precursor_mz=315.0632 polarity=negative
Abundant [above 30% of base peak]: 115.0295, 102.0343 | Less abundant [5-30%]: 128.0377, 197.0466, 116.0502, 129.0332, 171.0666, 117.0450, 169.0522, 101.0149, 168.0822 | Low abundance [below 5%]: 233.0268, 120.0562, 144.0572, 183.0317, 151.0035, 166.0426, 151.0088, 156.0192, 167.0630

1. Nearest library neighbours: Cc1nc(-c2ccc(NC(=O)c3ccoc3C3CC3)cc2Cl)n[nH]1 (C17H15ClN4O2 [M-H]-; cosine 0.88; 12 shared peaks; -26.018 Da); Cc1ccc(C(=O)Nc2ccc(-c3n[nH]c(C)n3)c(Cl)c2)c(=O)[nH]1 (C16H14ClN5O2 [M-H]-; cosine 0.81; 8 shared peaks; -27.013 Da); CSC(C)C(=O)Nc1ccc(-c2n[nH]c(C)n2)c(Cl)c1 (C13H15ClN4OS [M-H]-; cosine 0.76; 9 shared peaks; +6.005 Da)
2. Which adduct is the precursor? [M-H]-
3. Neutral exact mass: 316.0727
4. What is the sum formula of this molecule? C15H13ClN4O2
5. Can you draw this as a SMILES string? Cc1nc(-c2ccc(NC(=O)c3ccoc3C)cc2Cl)n[nH]1
6. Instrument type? Bruker timsTOF Pro 2
7. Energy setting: 60 eV
8. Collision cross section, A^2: 184.6
